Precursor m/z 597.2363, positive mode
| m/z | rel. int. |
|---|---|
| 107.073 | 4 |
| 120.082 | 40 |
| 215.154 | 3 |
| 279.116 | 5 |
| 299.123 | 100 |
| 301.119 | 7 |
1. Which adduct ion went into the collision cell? [2M+H]+
2. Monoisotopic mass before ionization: 298.1151
3. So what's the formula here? C14H19FN2O2S
4. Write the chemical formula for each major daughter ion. 279.116 C14H19N2O2S+
5. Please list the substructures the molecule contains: aniline nitrogen, sulfonamide, benzene ring, piperidine, pyrrolidine
6. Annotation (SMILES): C1(CF)C2CN(S(=O)(=O)c3cccc(N(C)C)c3)CC12
7. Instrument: Bruker timsTOF Pro 2
8. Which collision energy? stepped 20/40/60 eV
9. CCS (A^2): 238.8
